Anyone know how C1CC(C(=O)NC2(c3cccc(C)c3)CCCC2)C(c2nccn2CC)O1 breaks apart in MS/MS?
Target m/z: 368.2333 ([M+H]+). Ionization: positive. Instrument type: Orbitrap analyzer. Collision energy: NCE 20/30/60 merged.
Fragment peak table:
+++ (>30%): 105.0695, 210.1237, 159.1167, 193.0970
++ (5-30%): 167.1177, 67.0540, 125.0707, 137.1070, 69.0332, 149.1071, 186.0660
+ (<5%): 368.2320, 121.0756, 97.0758, 141.0655, 136.0992
